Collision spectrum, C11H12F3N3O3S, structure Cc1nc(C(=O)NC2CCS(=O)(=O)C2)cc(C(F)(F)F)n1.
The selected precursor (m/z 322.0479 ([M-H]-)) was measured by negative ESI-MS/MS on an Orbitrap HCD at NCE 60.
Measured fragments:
(41.998 74)
(50.003 3)
(63.962 100)
(64.970 4)
(68.995 4)
(78.986 62)
(91.030 4)
(96.045 29)
(100.000 45)
(120.007 37)
(134.022 10)
(141.027 2)
(161.033 48)
(175.050 2)
(179.044 7)
(230.056 2)
